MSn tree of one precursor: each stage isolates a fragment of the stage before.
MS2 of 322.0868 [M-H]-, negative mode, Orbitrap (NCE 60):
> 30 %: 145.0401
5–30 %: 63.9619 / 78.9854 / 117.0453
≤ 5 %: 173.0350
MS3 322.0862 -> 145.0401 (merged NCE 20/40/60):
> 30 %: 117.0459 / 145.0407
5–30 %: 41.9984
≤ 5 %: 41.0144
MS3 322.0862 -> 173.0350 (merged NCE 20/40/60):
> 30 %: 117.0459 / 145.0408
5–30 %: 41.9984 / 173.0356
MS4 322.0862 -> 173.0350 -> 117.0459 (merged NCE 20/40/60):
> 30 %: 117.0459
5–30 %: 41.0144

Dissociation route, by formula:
C14H16N3O4S- -(C6H11NO3S)-> C8H5N2O-
C14H16N3O4S- -(C5H11NO2S)-> C9H5N2O2- -(C2O2)-> C7H5N2-
Provide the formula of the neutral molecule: C14H17N3O4S. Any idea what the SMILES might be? c12ccccc1n(CC(=O)N1CCC(S(C)(=O)=O)C1)c(=O)[nH]2.
